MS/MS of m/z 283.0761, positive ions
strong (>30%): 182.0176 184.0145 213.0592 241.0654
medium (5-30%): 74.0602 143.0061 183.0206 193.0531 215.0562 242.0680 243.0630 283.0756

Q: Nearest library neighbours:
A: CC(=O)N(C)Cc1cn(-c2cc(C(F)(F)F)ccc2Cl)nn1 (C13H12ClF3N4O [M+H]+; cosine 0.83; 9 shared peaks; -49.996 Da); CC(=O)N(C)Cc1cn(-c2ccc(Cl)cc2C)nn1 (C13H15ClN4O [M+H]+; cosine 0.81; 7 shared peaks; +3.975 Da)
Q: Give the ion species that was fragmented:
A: [M+H]+
Q: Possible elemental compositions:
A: C12H12ClFN4O (+1.6 ppm), C9H13ClF2N4O2 (-2.4 ppm), C10H8F2N6O2 (+4.1 ppm), C10H16FO6P (+7.0 ppm), C9H10N6O5 (-8.7 ppm); 44 CHNOPSFCl formulas within 10 ppm
Q: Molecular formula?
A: C12H12ClFN4O
Q: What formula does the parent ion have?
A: C12H13ClFN4O+
Q: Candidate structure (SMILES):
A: CC(=O)N(C)Cc1cn(-c2ccc(Cl)cc2F)nn1
Q: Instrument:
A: Bruker timsTOF Pro 2
Q: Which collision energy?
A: 20 eV
Q: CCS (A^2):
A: 159.8
